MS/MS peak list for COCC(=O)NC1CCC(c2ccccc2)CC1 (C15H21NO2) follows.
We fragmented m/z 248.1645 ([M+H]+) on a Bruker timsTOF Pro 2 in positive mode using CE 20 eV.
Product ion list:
strong (>30%): 90.055 [C3H8NO2+] 91.055 [C7H7+] 248.166 [C15H22NO2+]
medium (5-30%): 81.070 [C6H9+] 117.070 [C9H9+] 159.118 [C12H15+]
weak (<5%): 170.117 [C9H16NO2+] 216.139 [C14H18NO+]
Collision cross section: 165.5
